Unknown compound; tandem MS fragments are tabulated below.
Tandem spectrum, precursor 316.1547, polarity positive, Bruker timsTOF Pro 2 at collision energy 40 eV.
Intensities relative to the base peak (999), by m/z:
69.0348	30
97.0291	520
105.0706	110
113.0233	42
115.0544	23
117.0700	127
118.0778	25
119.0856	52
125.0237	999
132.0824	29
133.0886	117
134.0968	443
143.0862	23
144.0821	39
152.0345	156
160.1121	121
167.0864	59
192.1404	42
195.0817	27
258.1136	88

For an [M+H]+ ion, the uncharged species has mass 316.1547 - 1.0073 = 315.1474 Da.
Only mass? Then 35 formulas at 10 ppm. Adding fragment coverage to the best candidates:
C11H21N7O2S -1.0 ppm, 100%
C18H21NO4 +1.2 ppm, 100%
C12H22N5O3P +4.4 ppm, 100%
C14H17N7O2 +9.7 ppm, 100%
No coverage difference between C18H21NO4 and C14H17N7O2 was observed; formula = C18H21NO4 (+1.2 ppm, RDBE 9).
The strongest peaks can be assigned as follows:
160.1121 C11H14N+, loss of C7H8O4
152.0345 C7H6NO3+, loss of C11H16O
134.0968 C9H12N+, loss of C9H10O4
133.0886 C9H11N+, loss of C9H11O4
125.0237 C6H5O3+, loss of C12H17NO
117.0700 C9H9+, loss of C9H13NO4
97.0291 C5H5O2+, loss of C13H17NO2
Output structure Cc1ccccc1C1CN(Cc2cc(=O)c(O)co2)C(C)CO1, formula C18H21NO4.
Stereoisomers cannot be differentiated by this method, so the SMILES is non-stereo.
